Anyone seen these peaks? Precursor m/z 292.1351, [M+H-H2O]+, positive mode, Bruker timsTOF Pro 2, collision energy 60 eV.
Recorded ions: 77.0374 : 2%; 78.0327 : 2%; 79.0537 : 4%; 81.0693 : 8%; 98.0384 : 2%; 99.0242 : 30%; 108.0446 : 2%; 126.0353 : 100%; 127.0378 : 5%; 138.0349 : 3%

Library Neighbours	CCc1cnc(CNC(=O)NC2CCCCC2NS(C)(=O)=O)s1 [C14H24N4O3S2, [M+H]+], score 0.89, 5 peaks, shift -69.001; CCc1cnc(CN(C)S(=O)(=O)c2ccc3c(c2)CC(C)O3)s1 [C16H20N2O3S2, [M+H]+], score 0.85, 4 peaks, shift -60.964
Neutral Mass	309.1376
Candidate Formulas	C11H24ClN5OS (-2.0 ppm), C16H20FNO4 (+2.4 ppm), C14H17F2N5O (-5.6 ppm), C19H19NO3 (+6.1 ppm), C11H23N3O5S (+8.2 ppm); 29 CHNOPSFCl formulas within 10 ppm
Formula	C16H20FNO4
Fragments	126.0353 C6H5FNO+, 81.0693 C6H9+, 79.0537 C6H7+
Smiles	CCOc1ccc(NC(=O)C2CCCC(C(=O)O)C2)c(F)c1
